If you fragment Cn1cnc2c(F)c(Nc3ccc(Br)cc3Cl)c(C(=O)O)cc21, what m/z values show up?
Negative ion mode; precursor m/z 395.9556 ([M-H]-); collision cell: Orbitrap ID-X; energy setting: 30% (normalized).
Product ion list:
# m/z, intensidade %
78.918, 97
252.031, 10
316.934, 68
331.957, 100
336.938, 8
351.964, 16
